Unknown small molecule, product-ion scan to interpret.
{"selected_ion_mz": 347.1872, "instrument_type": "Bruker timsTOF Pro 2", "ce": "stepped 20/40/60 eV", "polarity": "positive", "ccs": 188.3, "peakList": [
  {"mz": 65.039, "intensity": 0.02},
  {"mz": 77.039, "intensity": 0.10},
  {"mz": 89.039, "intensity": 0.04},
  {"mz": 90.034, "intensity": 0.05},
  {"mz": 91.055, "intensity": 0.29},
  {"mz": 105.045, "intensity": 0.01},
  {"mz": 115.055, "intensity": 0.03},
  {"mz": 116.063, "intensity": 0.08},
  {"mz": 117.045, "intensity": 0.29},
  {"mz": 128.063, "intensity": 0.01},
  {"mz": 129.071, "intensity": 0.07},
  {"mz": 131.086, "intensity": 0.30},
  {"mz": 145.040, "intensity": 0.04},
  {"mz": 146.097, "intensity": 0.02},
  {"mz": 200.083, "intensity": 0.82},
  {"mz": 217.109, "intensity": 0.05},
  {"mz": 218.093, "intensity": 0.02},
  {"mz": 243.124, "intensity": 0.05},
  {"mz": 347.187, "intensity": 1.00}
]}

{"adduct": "[M+H]+", "formula": "C21H22N4O", "groups": "amide; benzene ring", "smiles": "c1cccc(-n2nc(C(=O)N3Cc4ccccc4CC3C)nc2CC)c1", "name": "2-(5-ethyl-1-phenyl-1H-1,2,4-triazole-3-carbonyl)-3-methyl-1,2,3,4-tetrahydroisoquinoline"}
